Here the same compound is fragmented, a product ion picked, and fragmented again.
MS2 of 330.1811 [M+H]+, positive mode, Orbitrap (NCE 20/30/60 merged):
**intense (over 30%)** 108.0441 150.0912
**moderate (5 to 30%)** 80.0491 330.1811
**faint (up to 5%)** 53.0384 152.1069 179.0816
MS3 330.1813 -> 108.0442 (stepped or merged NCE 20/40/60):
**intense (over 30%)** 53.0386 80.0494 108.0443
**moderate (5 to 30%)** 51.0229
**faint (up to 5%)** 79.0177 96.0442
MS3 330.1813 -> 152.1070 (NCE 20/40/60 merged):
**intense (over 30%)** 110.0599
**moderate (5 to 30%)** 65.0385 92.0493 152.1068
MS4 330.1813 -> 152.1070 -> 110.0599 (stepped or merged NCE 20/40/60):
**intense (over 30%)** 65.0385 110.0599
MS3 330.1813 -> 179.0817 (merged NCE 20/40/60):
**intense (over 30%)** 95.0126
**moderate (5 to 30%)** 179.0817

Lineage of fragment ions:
C18H24N3O3+ -(C12H18N2O2)-> C6H6NO+
C18H24N3O3+ -(C9H10N2O2)-> C9H14NO+ -(C3H6)-> C6H8NO+
C18H24N3O3+ -(C9H13NO)-> C9H11N2O2+
formula	C18H23N3O3
smiles	CCCOc1ccc(CN2CCC(NC(=O)c3ccoc3)C2)cn1
name	N-{1-[(6-PROPOXYPYRIDIN-3-YL)METHYL]PYRROLIDIN-3-YL}FURAN-3-CARBOXAMIDE
